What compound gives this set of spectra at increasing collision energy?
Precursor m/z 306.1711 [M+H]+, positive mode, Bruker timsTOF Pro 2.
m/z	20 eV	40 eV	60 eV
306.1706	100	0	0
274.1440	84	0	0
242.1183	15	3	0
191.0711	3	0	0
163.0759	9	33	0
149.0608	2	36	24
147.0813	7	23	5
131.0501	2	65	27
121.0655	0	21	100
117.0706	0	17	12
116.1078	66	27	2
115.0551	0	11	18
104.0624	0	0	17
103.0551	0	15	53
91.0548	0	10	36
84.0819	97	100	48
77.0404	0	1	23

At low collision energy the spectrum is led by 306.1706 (C17H24NO4+); at high energy, 121.0655 (C8H9O+) takes over.
Question: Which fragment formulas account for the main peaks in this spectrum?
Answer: 274.1440 C16H20NO3+, 242.1183 C15H16NO2+, 163.0759 C10H11O2+, 149.0608 C9H9O2+, 147.0813 C10H11O+, 131.0501 C9H7O+, 121.0655 C8H9O+, 117.0706 C9H9+
Question: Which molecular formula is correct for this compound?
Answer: C17H23NO4
Question: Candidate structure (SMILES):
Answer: COC(=O)c1ccc(CCC(=O)N2CCC(OC)CC2)cc1
